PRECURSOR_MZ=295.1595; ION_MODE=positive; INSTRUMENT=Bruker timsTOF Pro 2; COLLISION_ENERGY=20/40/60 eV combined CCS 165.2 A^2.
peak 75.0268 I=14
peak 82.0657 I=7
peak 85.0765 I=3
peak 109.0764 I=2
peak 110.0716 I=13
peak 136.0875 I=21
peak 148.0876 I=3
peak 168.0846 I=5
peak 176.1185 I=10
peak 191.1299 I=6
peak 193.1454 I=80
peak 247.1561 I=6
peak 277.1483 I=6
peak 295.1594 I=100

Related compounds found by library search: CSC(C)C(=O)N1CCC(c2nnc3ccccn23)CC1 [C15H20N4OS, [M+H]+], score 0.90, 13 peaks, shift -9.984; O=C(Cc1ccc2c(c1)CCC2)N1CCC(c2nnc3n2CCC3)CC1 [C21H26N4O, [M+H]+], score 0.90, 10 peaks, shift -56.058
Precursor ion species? [M+H]+
What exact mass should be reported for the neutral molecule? 294.1514
Possible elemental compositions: C14H22N4OS (+2.7 ppm), C13H27ClN2OS (-3.5 ppm), C12H24FN2O3P (+4.6 ppm), C11H20F2N4O3 (+6.4 ppm), C18H24ClF (-9.6 ppm); 20 CHNOPSFCl formulas within 10 ppm
Candidate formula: C14H22N4OS
Name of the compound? 2-(methylsulfanyl)-1-(4-{5H,6H,7H-pyrrolo[2,1-c][1,2,4]triazol-3-yl}piperidin-1-yl)propan-1-one
Structure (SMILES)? CSC(C)C(=O)N1CCC(c2nnc3n2CCC3)CC1
